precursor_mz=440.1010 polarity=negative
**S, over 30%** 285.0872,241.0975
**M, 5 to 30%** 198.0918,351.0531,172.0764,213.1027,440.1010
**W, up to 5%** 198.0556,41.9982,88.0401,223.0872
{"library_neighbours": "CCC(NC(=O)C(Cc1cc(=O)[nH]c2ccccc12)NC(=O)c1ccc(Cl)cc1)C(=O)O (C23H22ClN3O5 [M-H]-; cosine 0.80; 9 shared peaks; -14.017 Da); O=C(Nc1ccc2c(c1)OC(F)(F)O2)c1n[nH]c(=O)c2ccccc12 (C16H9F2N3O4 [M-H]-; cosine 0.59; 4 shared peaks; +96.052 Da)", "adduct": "[M-H]-", "neutral_mass": "441.1091", "formula": "C22H20ClN3O5", "precursor_ion": "C22H19ClN3O5-", "fragments": "351.0531 C19H12ClN2O3-; 285.0872 C15H13N2O4-; 241.0975 C14H13N2O2-; 213.1027 C13H13N2O-; 172.0764 C11H10NO-", "diagnostic_ions": "41.9982 = cyanate", "smiles": "CC(NC(=O)C(Cc1cc(=O)[nH]c2ccccc12)NC(=O)c1ccc(Cl)cc1)C(=O)O", "instrument": "Orbitrap ID-X", "collision_energy": "20% (normalized)"}
